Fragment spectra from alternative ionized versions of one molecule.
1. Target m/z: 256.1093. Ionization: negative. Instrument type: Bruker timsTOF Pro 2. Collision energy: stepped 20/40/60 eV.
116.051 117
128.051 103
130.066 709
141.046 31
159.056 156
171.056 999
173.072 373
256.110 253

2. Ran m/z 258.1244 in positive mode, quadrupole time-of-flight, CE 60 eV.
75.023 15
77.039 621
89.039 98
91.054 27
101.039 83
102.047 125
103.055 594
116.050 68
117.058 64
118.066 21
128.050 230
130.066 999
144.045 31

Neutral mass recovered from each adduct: 257.1166 from 256.1093 as [M-H]-; 257.1171 from 258.1244 as [M+H]+.
1. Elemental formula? C14H15N3O2
2. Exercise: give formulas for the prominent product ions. from the [M+H]+ precursor, 130.066 C9H8N+; 128.050 C9H6N+; 116.050 C8H6N+; 101.039 C8H5+; 77.039 C6H5+
3. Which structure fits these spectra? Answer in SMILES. NC(=O)c1cn(CC(=O)NC2CC2)c2ccccc12
